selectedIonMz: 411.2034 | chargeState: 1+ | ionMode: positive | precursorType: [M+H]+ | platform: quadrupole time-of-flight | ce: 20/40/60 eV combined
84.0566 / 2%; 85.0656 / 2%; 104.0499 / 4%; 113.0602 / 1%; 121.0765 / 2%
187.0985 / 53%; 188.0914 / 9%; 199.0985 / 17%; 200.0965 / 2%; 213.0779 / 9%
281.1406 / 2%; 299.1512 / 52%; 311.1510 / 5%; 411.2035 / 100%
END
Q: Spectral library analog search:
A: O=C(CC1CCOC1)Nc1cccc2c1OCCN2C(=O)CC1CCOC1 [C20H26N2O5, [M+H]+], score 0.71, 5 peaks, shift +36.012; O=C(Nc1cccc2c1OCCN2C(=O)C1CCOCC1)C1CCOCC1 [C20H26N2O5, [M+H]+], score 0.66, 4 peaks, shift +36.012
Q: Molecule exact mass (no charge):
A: 410.1954
Q: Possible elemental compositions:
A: C22H26N4O4 (+1.8 ppm), C15H23FN10O3 (+5.5 ppm), C20H25F3N4O2 (+7.7 ppm); 104 CHNOPSFCl formulas within 10 ppm
Q: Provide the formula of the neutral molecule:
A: C22H26N4O4
Q: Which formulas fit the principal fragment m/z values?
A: 311.1510 C17H19N4O2+, 299.1512 C16H19N4O2+, 213.0779 C11H9N4O+, 199.0985 C11H11N4+, 187.0985 C10H11N4+
Q: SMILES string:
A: O=C(Nc1cc(NC(=O)C2CCCOC2)nc(-c2ccccc2)n1)C1CCCOC1
